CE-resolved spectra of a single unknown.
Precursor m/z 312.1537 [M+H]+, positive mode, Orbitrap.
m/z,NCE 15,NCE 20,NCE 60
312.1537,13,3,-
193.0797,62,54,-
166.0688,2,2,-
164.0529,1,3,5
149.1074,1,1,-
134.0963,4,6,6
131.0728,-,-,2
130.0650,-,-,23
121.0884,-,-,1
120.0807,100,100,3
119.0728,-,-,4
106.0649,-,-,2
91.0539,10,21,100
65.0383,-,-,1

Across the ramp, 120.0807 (C8H10N+) is the base peak at the low end and 91.0539 (C7H7+) at the high end.
Exercise: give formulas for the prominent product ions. 193.0797 C10H13N2S+, 130.0650 C9H8N+, 120.0807 C8H10N+, 91.0539 C7H7+. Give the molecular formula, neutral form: C18H21N3S. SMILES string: CCc1ccccc1N1CN(Cc2ccccc2)CNC1=S. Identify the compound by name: 5-benzyl-1-(2-ethylphenyl)-1,3,5-triazinane-2-thione.
